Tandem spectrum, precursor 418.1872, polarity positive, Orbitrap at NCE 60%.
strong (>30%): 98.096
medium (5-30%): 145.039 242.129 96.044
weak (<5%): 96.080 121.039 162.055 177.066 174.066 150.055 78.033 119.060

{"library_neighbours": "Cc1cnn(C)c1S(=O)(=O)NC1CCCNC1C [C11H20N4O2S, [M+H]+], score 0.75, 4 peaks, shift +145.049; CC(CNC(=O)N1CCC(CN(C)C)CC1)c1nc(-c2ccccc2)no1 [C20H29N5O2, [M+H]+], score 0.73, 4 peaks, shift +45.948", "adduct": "[M+H]+", "neutral_mass": "417.1801", "formula": "C23H23N5O3", "rdbe": "15", "smiles": "C(C1CCN(c2cc(=O)n3ccccc3n2)CC1)n1cnc2cc(OC)ccc2c1=O", "name": "7-methoxy-3-[(1-{4-oxo-4H-pyrido[1,2-a]pyrimidin-2-yl}piperidin-4-yl)methyl]-3,4-dihydroquinazolin-4-one"}
